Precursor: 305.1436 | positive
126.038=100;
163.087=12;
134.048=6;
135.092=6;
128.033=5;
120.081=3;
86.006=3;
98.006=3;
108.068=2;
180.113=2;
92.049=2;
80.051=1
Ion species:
[M+H]+
So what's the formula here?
C15H20N4OS
Assign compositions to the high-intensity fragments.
163.087 C9H11N2O+; 135.092 C8H11N2+; 134.048 C7H6N2O+; 126.038 C6H8NS+; 120.081 C8H10N+; 86.006 C3H4NS+
Output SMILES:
CCC(NC(=O)NC(C)(C)c1nccs1)c1ccncc1
Proper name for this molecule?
1-[1-(pyridin-4-yl)propyl]-3-[2-(1,3-thiazol-2-yl)propan-2-yl]urea
Instrument:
Bruker timsTOF Pro 2
CE:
40 eV
Collision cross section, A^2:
169.5
